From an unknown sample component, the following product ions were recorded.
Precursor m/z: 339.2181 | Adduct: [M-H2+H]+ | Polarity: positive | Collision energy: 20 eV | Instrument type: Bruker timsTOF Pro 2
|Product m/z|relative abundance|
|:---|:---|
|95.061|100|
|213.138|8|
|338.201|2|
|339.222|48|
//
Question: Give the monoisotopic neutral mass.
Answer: 340.2263
Question: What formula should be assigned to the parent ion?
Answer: C20H27N4O+
Question: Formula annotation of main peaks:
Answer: 213.138 C14H17N2+, 95.061 C5H7N2+
Question: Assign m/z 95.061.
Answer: C5H7N2+
Question: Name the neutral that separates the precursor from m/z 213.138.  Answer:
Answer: C6H10N2O
Question: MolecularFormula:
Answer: C20H28N4O
Question: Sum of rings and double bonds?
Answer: 9
Question: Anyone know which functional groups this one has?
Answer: amide; tertiary amine; benzene ring; pyrazole
Question: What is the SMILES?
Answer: Cc1cccc(CCC(=O)N2CCCN(Cc3cnn(C)c3)CC2)c1
